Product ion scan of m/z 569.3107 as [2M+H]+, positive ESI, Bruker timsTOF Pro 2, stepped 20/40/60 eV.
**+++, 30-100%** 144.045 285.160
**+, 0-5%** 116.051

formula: C17H20N2O2
smiles: O=C(c1ccc2cc[nH]c2c1)N1CCOC2CCCCC21
